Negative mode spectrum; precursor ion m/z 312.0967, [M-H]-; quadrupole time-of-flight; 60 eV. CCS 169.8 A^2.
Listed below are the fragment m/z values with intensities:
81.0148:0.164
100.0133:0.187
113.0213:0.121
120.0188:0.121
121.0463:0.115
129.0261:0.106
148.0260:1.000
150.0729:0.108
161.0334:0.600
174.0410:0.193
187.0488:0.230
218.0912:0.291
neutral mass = 313.1038
precursor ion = C14H13F3N3O2-
fragments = 218.0912 C9H11F3N3-; 161.0334 C6H4F3N2-; 148.0260 C5H3F3N2-
formula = C14H14F3N3O2
rdbe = 8
groups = amide, piperidine, furan, pyrazole, trifluoromethyl
smiles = O=C(c1ccco1)N1CCCC(c2cc(C(F)(F)F)[nH]n2)C1
